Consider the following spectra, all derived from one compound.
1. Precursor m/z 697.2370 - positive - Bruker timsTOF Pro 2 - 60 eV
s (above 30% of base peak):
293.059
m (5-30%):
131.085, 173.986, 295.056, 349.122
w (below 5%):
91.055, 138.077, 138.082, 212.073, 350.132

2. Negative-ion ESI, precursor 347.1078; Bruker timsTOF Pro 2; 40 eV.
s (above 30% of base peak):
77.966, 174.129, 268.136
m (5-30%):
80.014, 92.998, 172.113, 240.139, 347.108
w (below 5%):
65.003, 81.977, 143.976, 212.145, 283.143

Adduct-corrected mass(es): 348.1149 from 697.2370 as [2M+H]+, 348.1151 from 347.1078 as [M-H]-.
Formula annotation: C17H20N2O4S
Q: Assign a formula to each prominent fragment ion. from the [2M+H]+ precursor, 293.059 C13H13N2O4S+; 173.986 C5H4NO4S+; 131.085 C10H11+
Name: 4-(5-tert-butyl-2,3-dihydro-1H-indole-1-carbonyl)furan-2-sulfonamide
Report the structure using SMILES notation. c1(C(=O)N2CCc3cc(C(C)(C)C)ccc32)coc(S(N)(=O)=O)c1
